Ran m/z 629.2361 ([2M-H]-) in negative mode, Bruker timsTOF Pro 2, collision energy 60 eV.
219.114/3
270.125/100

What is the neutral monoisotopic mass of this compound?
315.1219
So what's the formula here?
C16H17N3O4
Looking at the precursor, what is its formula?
C32H33N6O8-
Fragment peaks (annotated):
270.125 C15H16N3O2-
Substructure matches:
carboxylic acid, amide, benzene ring, pyrazole
Putative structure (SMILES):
c1cn(-c2cccc(CNC(=O)C3CCCO3)c2)nc1C(=O)O
